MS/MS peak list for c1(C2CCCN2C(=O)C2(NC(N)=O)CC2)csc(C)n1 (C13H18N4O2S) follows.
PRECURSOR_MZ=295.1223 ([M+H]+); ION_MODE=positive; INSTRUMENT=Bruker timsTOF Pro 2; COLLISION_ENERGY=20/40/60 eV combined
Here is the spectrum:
77.0393/18; 94.0658/11; 99.0559/8; 111.0268/30; 118.0658/8; 140.0532/5; 152.0533/100; 169.0798/76; 234.1064/25; 252.1172/45; 278.0963/48; 295.1232/16
CCS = 163.1
